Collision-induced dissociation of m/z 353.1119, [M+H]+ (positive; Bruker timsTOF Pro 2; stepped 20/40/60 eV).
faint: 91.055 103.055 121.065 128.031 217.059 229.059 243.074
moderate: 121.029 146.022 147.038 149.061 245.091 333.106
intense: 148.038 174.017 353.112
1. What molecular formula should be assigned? C17H15F3N2O3
2. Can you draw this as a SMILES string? CN(CC1COc2ccccc2O1)C(=O)c1ccncc1C(F)(F)F
